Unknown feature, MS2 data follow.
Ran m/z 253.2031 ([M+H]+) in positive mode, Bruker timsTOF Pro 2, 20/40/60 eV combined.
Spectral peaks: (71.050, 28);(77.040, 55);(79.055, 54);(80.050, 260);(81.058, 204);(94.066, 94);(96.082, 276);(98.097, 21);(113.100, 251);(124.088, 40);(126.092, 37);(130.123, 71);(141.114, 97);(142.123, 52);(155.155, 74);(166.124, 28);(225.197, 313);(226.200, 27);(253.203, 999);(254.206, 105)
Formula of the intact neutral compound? C13H24N4O. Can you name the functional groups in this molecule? secondary amine. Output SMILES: CCC(NCc1cn(C(C)C)nn1)C1CCCO1. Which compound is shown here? [1-(oxolan-2-yl)propyl]({[1-(propan-2-yl)-1H-1,2,3-triazol-4-yl]methyl})amine.
